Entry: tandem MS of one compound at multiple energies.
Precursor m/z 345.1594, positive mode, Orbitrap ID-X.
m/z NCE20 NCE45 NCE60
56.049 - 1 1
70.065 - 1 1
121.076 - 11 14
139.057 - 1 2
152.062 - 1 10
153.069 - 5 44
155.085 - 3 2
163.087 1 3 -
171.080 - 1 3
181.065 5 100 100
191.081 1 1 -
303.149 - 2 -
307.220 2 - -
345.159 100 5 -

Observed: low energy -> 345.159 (C22H21N2O2+) base peak; high energy -> 181.065 (C13H9O+) base peak.
adduct: [M+H]+
fragments: 181.065 C13H9O+; 153.069 C12H9+; 121.076 C7H9N2+
formula: C22H20N2O2
smiles: CC(=O)N(C)c1ccc(NC(=O)c2ccc(-c3ccccc3)cc2)cc1
